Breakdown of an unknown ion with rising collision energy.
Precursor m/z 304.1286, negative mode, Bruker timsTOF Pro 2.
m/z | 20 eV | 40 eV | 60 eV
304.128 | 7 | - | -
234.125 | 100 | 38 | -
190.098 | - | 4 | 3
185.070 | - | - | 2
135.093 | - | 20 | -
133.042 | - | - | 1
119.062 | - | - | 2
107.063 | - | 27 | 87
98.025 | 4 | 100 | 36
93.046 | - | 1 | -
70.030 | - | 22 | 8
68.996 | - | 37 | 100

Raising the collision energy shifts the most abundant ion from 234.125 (C12H16N3O2-) to 68.996 (CF3-).
- Precursor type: [M-H]-
- Exercise: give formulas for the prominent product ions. 234.125 C12H16N3O2-; 135.093 C8H11N2-; 98.025 C4H4NO2-; 70.030 C3H4NO-; 68.996 CF3-
- Molecular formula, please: C13H18F3N3O2
- Assigned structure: C(C)(C)c1nc(C)ncc1C(=O)NCC(C)(O)C(F)(F)F
- Which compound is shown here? 2-methyl-4-(propan-2-yl)-N-(3,3,3-trifluoro-2-hydroxy-2-methylpropyl)pyrimidine-5-carboxamide
